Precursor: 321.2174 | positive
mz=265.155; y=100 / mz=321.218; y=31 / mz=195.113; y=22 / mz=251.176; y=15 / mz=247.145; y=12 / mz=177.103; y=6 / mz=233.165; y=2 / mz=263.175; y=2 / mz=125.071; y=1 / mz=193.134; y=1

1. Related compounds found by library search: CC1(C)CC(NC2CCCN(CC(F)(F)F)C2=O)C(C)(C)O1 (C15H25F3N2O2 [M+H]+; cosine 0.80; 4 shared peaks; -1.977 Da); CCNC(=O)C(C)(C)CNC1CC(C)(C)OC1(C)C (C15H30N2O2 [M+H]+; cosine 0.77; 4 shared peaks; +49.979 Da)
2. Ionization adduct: [M+H]+
3. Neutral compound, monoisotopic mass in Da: 320.2100
4. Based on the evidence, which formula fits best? C18H28N2O3
5. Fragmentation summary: 265.155 C14H21N2O3+, 251.176 C14H23N2O2+, 247.145 C14H19N2O2+, 195.113 C10H15N2O2+, 177.103 C10H13N2O+
6. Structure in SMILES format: CC1(C)CC(NCc2ccnc(OC3CCOC3)c2)C(C)(C)O1
7. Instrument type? Bruker timsTOF Pro 2
8. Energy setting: 20 eV
9. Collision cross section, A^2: 186.9
